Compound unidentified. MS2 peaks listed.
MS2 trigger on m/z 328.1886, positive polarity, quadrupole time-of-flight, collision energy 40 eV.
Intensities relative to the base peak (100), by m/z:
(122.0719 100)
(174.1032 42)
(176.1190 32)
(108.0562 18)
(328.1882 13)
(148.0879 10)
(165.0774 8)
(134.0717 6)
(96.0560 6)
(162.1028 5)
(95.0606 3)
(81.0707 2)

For [M+H]+ the neutral molecule weighs 328.1886 - 1.0073 = 327.1813.
Of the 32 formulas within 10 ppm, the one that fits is C16H21N7O (+1.7 ppm, RDBE 10).
What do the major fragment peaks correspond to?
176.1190 C10H14N3+, loss of C6H8N4O
174.1032 C10H12N3+, loss of C6H10N4O
165.0774 C7H9N4O+, loss of C9H13N3
162.1028 C9H12N3+, loss of C7H10N4O
148.0879 C8H10N3+, loss of C8H12N4O
134.0717 C7H8N3+, loss of C9H14N4O
122.0719 C6H8N3+, loss of C10H14N4O
108.0562 C5H6N3+, loss of C11H16N4O
96.0560 C4H6N3+, loss of C12H16N4O
Fragments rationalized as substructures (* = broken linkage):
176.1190 *CC1CCCN(c2ncccn2)C1
174.1032 *CC1CCCN(c2ncccn2)C1
165.0774 *CNc1ccc(C(=O)NC)nn1
162.1028 *C1CCCN(c2ncccn2)C1
Answer: N-methyl-6-({[1-(pyrimidin-2-yl)piperidin-3-yl]methyl}amino)pyridazine-3-carboxamide; C16H21N7O; n1nc(C(=O)NC)ccc1NCC1CCCN(c2ncccn2)C1
